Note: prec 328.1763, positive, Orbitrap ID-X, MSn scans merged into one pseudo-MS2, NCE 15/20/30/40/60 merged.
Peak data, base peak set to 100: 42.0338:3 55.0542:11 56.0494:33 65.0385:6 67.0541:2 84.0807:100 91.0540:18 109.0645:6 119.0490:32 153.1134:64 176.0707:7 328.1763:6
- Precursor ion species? [M+H]+
- Molecular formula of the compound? C17H21N5O2
- Give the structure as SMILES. Cc1ccccc1C(=O)NCC(=O)N1CCCC(n2cncn2)C1
